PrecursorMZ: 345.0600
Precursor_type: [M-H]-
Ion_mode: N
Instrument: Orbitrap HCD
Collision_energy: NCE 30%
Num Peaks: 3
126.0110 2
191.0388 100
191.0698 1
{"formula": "C14H14N6OS2", "precursor_ion": "C14H13N6OS2-", "fragments": "191.0388 C8H7N4S-", "smiles": "CC(=O)Nc1nc(CSc2nnc(-c3ccncc3)n2C)cs1"}
